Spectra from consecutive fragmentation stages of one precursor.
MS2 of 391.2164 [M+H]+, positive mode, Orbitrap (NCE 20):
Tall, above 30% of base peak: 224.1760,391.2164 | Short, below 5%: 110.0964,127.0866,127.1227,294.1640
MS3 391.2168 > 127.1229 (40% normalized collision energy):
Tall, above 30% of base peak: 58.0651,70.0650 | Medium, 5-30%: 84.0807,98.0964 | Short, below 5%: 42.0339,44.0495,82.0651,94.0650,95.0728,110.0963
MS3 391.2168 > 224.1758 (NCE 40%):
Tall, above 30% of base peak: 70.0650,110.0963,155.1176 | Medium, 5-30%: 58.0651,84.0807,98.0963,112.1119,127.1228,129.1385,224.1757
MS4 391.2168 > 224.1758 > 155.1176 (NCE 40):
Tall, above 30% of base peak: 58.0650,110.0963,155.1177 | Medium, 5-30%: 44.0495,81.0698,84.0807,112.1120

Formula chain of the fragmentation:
C20H31N4O2S+ -(C13H16N2O2S)-> C7H15N2+
C20H31N4O2S+ -(C8H9NOS)-> C12H22N3O+ -(C4H7N)-> C8H15N2O+
Formula: C20H30N4O2S
Smiles: C1CCC(CNC(=O)C2CCCN2)CN1CC(=O)N1CCc2sccc2C1
